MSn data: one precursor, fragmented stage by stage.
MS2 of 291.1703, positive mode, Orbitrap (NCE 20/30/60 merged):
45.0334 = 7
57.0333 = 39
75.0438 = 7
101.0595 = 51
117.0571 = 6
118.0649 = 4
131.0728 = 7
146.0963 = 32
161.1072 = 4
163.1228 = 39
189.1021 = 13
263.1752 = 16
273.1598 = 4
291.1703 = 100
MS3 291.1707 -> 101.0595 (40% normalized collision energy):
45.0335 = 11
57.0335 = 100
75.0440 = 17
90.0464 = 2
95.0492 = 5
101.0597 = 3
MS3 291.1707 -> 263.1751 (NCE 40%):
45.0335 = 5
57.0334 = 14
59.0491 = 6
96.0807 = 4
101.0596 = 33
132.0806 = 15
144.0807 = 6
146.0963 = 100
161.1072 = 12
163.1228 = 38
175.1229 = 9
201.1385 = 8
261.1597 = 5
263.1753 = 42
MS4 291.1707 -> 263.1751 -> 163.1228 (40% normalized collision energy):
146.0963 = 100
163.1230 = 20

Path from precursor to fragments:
C16H23N2O3+ -(C11H14N2O)-> C5H9O2+
C16H23N2O3+ -(CO)-> C15H23N2O2+ -(C5H8O2)-> C10H15N2+
Which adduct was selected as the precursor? [M+H]+
Formula: C16H22N2O3
Best-matching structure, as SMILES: CC1OCCOC1C(=O)N1CCC(c2ccccn2)CC1
